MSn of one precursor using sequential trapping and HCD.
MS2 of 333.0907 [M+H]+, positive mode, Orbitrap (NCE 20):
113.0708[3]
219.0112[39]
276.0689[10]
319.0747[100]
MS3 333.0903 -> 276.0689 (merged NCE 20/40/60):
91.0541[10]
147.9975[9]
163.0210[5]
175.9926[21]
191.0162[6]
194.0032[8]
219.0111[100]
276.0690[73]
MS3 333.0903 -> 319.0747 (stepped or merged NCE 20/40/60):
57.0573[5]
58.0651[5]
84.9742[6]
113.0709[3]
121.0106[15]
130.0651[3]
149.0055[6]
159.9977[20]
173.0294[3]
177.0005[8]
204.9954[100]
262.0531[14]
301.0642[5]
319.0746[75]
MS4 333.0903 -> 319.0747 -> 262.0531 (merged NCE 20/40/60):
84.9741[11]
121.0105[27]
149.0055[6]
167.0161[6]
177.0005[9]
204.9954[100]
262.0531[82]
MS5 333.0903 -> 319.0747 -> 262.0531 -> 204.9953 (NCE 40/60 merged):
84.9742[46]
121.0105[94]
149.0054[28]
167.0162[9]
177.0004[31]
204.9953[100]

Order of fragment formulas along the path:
C16H17N2O4S+ -(C2H3NO)-> C14H14NO3S+
C16H17N2O4S+ -(CH2)-> C15H15N2O4S+ -(C2H3NO)-> C13H12NO3S+ -(C3H7N)-> C10H5O3S+
{"formula": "C16H16N2O4S", "smiles": "COC(=O)c1cccc2sc(C(=O)N3CC(=O)NC(C)C3)cc12"}
